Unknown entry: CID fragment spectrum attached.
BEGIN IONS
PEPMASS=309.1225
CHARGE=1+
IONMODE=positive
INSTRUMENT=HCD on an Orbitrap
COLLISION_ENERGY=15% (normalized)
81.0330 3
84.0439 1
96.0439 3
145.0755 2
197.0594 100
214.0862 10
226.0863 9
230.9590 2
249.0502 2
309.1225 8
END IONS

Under [M+H]+, neutral M equals 309.1225 - 1.0073 = 308.1152 Da.
Within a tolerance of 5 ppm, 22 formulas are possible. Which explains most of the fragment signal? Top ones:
C13H17ClN6O 0.0 ppm, 97%
C12H17N6O2P +0.5 ppm, 97%
C8H14F2N8O3 -1.5 ppm, 97%
C11H13FN8O2 +2.2 ppm, 97%
C18H16N2O3 -2.8 ppm, 97%
Parsimony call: C18H16N2O3 (-2.8 ppm, RDBE 12) beats C13H17ClN6O, which covers the fragments equally but needs more heteroatom kinds.
Product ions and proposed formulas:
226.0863 C14H12NO2+, loss of C4H5NO
214.0862 C13H12NO2+, loss of C5H5NO
197.0594 C13H9O2+, loss of C5H8N2O
Q: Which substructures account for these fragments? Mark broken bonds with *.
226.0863 *CNC(=O)c1ccc(Oc2ccccc2)cc1
214.0862 *NC(=O)c1ccc(Oc2ccccc2)cc1
197.0594 *C(=O)c1ccc(Oc2ccccc2)cc1
So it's Cc1oncc1CNC(=O)c1ccc(Oc2ccccc2)cc1, which fits C18H16N2O3.
